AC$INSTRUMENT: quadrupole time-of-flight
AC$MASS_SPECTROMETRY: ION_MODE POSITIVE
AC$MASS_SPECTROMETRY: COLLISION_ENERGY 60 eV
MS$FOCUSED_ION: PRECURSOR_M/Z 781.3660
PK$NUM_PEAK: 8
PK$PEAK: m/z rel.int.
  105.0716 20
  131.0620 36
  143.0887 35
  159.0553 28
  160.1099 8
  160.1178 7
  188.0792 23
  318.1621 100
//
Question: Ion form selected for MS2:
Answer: [2M+H]+
Question: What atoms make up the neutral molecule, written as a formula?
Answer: C21H22N6O2
Question: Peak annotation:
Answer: 105.0716 C8H9+
Question: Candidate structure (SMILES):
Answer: NC(=O)C1(c2ccccc2)CCN(C(=O)Cc2ccc(-n3cnnn3)cc2)CC1
